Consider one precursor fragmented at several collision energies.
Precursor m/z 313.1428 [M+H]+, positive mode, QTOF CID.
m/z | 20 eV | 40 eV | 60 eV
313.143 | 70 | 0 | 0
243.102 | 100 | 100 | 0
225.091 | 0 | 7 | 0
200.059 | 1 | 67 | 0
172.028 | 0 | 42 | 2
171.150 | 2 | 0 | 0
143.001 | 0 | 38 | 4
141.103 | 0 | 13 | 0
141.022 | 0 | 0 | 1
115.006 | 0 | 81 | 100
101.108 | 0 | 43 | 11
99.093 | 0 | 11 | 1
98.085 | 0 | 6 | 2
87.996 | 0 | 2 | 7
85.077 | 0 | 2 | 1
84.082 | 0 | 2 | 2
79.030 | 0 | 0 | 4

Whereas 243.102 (C10H16ClN4O+) is the most intense fragment under gentle conditions, 115.006 (C4H4ClN2+) prevails under harsh ones.
1. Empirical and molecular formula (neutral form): C14H21ClN4O2
2. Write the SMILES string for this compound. CC(C)C(=O)N1CCCN(C(=O)Cn2cc(Cl)cn2)CC1
3. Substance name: 1-{4-[2-(4-chloro-1H-pyrazol-1-yl)acetyl]-1,4-diazepan-1-yl}-2-methylpropan-1-one
